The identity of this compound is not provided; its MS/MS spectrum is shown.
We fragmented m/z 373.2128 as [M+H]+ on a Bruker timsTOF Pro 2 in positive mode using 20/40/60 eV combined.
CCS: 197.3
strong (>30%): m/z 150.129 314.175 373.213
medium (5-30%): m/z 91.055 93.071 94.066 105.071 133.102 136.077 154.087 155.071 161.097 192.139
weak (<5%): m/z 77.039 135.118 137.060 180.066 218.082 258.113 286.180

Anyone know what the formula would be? C21H28N2O4. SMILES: COc1cc(NC(=O)C23CC4CC(CC(NC(C)=O)(C4)C2)C3)cc(OC)c1.
